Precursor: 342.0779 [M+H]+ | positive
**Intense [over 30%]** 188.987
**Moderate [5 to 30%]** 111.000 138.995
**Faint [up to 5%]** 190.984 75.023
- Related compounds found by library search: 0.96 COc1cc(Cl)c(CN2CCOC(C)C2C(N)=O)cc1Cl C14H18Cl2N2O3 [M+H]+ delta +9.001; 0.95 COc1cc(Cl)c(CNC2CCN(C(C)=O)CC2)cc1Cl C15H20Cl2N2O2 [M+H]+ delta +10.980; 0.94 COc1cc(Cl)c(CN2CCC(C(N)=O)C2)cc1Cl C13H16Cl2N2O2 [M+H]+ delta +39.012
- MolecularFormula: C15H17Cl2N3O2
- Which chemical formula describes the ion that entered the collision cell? C15H18Cl2N3O2+
- Exercise: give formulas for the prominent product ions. 188.987 C8H7Cl2O+; 138.995 C7H4ClO+; 111.000 C6H4Cl+
- SMILES: COc1cc(Cl)c(CNC2CCOC2c2ccn[nH]2)cc1Cl
- Proposed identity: (2S,3S)-N-[(2,5-dichloro-4-methoxyphenyl)methyl]-2-(1H-pyrazol-5-yl)oxolan-3-amine
- Instrument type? Bruker timsTOF Pro 2
- CE: 40 eV
- CCS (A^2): 175.6
